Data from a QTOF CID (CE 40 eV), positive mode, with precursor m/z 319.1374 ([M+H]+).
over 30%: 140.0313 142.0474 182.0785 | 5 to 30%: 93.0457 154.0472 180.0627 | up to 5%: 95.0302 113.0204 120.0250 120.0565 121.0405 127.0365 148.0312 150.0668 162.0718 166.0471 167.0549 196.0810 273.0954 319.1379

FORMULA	C16H16F2N4O
SMILES	C1(NC(=O)c2cnc(C)cn2)CCN(c2ccc(F)cc2F)C1
NAME	N-[1-(2,4-difluorophenyl)pyrrolidin-3-yl]-5-methylpyrazine-2-carboxamide
